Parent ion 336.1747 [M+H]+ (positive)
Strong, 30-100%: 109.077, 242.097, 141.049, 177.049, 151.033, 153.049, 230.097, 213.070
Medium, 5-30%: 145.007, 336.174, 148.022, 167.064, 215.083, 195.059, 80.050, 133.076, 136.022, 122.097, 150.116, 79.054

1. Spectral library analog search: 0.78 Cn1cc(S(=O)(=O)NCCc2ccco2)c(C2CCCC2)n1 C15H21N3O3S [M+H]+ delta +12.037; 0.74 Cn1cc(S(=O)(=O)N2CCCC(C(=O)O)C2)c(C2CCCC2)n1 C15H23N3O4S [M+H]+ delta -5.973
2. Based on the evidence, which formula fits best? C17H25N3O2S
3. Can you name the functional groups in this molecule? sulfonamide; pyrazole
4. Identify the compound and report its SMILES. Cn1cc(S(=O)(=O)N2CC3C4CCC(C4)C32)c(C2CCCC2)n1
5. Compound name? 3-[(3-cyclopentyl-1-methyl-1H-pyrazol-4-yl)sulfonyl]-3-azatricyclo[4.2.1.0,2,5]nonane
6. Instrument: Bruker timsTOF Pro 2
7. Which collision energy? 40 eV
8. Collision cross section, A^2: 177.3
